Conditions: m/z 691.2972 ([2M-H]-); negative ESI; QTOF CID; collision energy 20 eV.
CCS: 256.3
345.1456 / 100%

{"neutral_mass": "346.1529", "formula": "C18H22N2O5"}
